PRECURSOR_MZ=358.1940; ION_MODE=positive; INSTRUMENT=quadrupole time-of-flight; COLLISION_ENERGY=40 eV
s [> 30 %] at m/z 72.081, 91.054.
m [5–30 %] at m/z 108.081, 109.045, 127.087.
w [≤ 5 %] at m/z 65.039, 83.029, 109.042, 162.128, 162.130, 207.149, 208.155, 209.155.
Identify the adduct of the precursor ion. [M+H]+
Anyone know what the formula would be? C20H24FN3O2
Hallmark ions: 109.045 = fluorobenzyl, 91.054 = benzyl/tropylium
Please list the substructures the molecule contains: amide; urea; benzene ring; aryl fluoride
Deduced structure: CCCC(NC(=O)NCc1ccc(F)cc1)C(=O)NCc1ccccc1
